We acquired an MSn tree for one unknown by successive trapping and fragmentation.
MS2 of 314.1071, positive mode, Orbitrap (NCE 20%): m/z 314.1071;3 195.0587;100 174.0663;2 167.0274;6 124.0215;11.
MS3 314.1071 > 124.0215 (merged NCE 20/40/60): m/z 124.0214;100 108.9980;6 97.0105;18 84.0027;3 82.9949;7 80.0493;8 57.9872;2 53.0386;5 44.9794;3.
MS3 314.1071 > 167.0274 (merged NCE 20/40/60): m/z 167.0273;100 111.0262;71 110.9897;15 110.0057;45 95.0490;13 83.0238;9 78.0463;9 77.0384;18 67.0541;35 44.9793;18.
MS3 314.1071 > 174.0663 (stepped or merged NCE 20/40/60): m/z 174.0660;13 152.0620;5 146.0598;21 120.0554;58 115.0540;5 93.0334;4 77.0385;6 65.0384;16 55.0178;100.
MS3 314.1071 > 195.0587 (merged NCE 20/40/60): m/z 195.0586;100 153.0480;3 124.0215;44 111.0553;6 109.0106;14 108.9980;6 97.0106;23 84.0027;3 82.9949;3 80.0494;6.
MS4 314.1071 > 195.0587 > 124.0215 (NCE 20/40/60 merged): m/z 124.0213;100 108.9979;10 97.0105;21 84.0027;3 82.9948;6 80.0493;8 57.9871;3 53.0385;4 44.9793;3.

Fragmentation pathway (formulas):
C15H16N5OS+ -(C9H10N4O)-> C6H6NS+
C15H16N5OS+ -(C8H9N3)-> C7H7N2OS+
C15H16N5OS+ -(C6H8N2S)-> C9H8N3O+
C15H16N5OS+ -(C6H5N3)-> C9H11N2OS+ -(C3H5NO)-> C6H6NS+
- What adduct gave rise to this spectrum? [M+H]+
- what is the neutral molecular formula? C15H15N5OS
- In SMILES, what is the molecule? CC(=NNC(=O)CCn1nnc2ccccc21)c1cccs1
